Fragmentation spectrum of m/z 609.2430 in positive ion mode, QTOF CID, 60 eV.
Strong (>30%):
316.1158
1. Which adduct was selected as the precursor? [2M+Na]+
2. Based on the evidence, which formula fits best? C15H19NO5
3. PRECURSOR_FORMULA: C30H38N2NaO10+
4. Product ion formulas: 316.1158 C15H19NNaO5+
5. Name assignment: 3-[(6-methoxy-3,4-dihydro-2H-1-benzopyran-3-yl)formamido]-2-methylpropanoic acid
6. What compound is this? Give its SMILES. COc1ccc2c(c1)CC(C(=O)NCC(C)C(=O)O)CO2
